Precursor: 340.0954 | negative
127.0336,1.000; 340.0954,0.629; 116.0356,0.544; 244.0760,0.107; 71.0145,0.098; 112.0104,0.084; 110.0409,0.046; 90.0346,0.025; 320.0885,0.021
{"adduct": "[M-H]-", "formula": "C12H18F3N3O3S", "rdbe": "4", "groups": "alcohol, urea, thiazole, trifluoromethyl", "smiles": "Cc1nc(NC(=O)N(CCC(F)(F)F)CC(O)CO)sc1C", "instrument": "Bruker timsTOF Pro 2", "collision_energy": "20/40/60 eV combined", "ccs": "177.4"}
